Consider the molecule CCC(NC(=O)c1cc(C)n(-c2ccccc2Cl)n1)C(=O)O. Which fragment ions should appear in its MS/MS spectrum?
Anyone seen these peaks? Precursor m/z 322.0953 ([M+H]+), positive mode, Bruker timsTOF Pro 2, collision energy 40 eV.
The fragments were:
+++ (above 30% of base peak): [219.033 [C11H8ClN2O+]]
++ (5-30%): [155.061	156.069]
+ (below 5%): [150.012	184.064	237.044]
